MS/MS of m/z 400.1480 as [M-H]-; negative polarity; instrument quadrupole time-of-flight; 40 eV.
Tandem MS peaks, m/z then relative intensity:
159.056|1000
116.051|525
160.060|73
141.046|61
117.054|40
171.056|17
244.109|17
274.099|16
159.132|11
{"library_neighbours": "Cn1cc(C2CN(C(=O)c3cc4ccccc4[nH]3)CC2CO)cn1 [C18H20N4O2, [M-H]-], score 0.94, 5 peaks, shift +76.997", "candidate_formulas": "C12H23F3N7O3P (+0.2 ppm), C21H21F2N3O3 (+0.4 ppm), C10H23F4N5O7 (+4.8 ppm), C13H29Cl2N7OS (+5.3 ppm), C20H29ClFNO2S (-9.7 ppm); 118 CHNOPSFCl formulas within 10 ppm", "formula": "C21H21F2N3O3", "fragments": "159.056 C9H7N2O-, 141.046 C9H5N2-, 116.051 C8H6N-", "smiles": "C(CNC(=O)c1c[nH]c2ccccc12)C(=O)N(C)Cc1ccc(OC(F)F)cc1"}
